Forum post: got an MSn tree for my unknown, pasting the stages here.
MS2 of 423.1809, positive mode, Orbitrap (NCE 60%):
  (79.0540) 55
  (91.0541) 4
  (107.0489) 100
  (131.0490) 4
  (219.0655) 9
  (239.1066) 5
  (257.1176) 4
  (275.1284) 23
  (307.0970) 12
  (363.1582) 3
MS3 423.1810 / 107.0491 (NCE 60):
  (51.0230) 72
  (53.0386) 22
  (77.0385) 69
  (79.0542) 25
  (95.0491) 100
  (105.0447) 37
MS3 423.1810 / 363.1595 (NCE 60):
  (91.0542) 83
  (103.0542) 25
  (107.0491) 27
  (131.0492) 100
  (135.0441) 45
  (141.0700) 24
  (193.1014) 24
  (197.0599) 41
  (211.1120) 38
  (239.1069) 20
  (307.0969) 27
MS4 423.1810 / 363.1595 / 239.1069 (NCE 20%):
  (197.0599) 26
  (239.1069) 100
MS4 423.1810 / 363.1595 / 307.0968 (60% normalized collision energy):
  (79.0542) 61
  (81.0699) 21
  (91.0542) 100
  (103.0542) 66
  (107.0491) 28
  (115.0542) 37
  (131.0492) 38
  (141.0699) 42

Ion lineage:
C25H27O6+, minus C2H4O2 gives C23H23O4+, minus C7H8O2 gives C16H15O2+
C25H27O6+, minus C2H4O2 gives C23H23O4+, minus C4H8 gives C19H15O4+
1. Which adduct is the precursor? [M+H]+
2. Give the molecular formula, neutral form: C25H26O6
3. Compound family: 1-benzopyrans
4. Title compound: 3-[(7S,8S)-5-hydroxy-2,2,7,8-tetramethyl-6-oxo-7,8-dihydropyrano[3,2-g]chromen-10-yl]-3-phenylpropanoic acid
5. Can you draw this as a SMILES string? CC1Oc2c(c(O)c3c(c2C(CC(=O)O)c2ccccc2)OC(C)(C)C=C3)C(=O)C1C
6. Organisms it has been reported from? Calophyllum polyanthum, Calophyllum membranaceum, Calophyllum chapelieri, Calophyllum calaba, among others
